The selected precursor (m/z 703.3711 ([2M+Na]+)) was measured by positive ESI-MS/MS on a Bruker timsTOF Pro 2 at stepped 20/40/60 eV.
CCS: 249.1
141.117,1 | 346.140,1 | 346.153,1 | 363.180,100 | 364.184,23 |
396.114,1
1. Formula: C19H24N4O2
2. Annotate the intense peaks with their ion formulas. 363.180 C19H24N4NaO2+
3. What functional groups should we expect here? amide, benzene ring, piperidine, pyrazole
4. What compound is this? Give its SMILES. Cc1ccc(CCC(=O)N2CCCC(c3cc(C(N)=O)[nH]n3)C2)cc1
5. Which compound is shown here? 3-{1-[3-(4-methylphenyl)propanoyl]piperidin-3-yl}-1H-pyrazole-5-carboxamide
